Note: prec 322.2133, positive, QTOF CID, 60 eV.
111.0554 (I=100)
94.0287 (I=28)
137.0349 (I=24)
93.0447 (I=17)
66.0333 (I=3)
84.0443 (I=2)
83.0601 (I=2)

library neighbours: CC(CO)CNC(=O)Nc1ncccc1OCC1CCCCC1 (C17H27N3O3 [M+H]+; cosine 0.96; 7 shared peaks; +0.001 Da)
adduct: [M+H]+
formula: C17H27N3O3
fragments: 137.0349 C6H5N2O2+, 111.0554 C5H7N2O+, 94.0287 C5H4NO+, 93.0447 C5H5N2+, 66.0333 C4H4N+
smiles: CCC(CO)NC(=O)Nc1ncccc1OCC1CCCCC1
